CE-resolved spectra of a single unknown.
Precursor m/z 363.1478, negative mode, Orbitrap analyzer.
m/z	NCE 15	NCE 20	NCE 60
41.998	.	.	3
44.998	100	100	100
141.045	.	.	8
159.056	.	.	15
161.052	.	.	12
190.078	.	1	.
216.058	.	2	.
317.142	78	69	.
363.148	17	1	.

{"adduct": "[M+HCOO]-", "fragments": "317.142 C16H18FN4O2-, 161.052 C9H6FN2-", "formula": "C16H19FN4O2", "smiles": "CC1(NC(=O)NCc2ccc(-n3ccnc3)c(F)c2)CCOC1"}
